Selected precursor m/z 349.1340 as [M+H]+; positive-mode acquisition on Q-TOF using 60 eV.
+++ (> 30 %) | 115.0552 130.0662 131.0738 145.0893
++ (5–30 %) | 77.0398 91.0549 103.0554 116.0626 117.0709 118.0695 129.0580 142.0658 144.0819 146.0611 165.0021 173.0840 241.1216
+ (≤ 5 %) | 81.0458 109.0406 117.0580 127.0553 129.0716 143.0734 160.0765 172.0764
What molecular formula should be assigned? C16H20N4O3S. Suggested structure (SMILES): CN(C)S(=O)(=O)c1cccc2c1CCN(C(=O)Cn1ccnc1)C2.
